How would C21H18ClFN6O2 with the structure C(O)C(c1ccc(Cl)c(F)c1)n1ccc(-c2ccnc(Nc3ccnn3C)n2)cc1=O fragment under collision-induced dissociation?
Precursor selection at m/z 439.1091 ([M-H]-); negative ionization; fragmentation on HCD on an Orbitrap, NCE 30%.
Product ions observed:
tall [over 30%]: 439.1076 / 421.0971. medium [5 to 30%]: 409.0972 / 379.0863. short [up to 5%]: 393.1022 / 366.0914 / 266.0971.
